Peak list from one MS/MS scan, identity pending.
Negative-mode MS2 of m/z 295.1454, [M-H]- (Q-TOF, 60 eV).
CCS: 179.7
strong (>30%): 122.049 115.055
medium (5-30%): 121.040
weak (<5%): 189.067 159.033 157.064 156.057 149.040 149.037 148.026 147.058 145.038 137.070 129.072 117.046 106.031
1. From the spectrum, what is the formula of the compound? C18H20N2O2
2. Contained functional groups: amide, benzene ring, pyridine
3. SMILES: Cc1cc(=O)n(C)cc1NC(=O)C1CC1c1ccccc1C
4. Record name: N-(1,4-dimethyl-6-oxo-1,6-dihydropyridin-3-yl)-2-(2-methylphenyl)cyclopropane-1-carboxamide
